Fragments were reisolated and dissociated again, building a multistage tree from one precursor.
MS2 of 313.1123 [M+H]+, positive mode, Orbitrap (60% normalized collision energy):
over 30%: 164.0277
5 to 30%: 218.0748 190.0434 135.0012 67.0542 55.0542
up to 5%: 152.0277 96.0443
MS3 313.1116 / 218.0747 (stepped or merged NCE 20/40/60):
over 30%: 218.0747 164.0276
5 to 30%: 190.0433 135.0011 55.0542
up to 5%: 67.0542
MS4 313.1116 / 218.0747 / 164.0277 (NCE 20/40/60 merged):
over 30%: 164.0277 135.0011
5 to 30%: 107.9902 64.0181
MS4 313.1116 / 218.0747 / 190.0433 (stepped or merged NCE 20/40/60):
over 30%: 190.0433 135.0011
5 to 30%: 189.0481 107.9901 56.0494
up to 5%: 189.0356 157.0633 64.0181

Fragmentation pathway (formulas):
C16H17N4OS+, minus C5H5NO gives C11H12N3S+, minus C4H6 gives C7H6N3S+
C16H17N4OS+, minus C5H5NO gives C11H12N3S+, minus C2H4 gives C9H8N3S+
Best-fit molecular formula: C16H16N4OS. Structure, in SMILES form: n1cnc2sccc2c1N1CCC(COc2ccccn2)C1. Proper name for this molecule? 2-[(1-{thieno[2,3-d]pyrimidin-4-yl}pyrrolidin-3-yl)methoxy]pyridine.
